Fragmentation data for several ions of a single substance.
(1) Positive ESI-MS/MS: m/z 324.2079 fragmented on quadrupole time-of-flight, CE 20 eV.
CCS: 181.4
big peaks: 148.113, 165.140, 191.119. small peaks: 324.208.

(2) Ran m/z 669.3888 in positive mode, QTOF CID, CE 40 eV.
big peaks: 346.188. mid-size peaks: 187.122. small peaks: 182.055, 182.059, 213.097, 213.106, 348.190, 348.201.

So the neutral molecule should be 323.2006 from 324.2079 as [M+H]+; 323.1998 from 669.3888 as [2M+Na]+.
- State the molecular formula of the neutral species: C20H25N3O
- Peak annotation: from the [M+H]+ precursor, 191.119 C11H15N2O+; 165.140 C10H17N2+; 148.113 C10H14N+
- What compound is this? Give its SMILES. Cc1cccnc1C(NC(=O)NC1Cc2ccccc2C1)C(C)C
